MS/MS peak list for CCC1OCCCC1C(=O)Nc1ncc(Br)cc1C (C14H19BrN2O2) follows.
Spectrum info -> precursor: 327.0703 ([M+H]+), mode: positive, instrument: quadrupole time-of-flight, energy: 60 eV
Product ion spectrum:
strong (>30%): 169.9600 [C6H5BrN+] 91.0420 [C6H5N+]
medium (5-30%): 212.9665 [C7H6BrN2O+] 186.9869 [C6H8BrN2+] 142.9491 108.0687 [C6H8N2+] 90.0343 [C6H4N+]
weak (<5%): 187.9700 185.9785 [C6H7BrN2+] 95.0862 [C7H11+] 71.0496 [C4H7O+]
CCS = 166.3
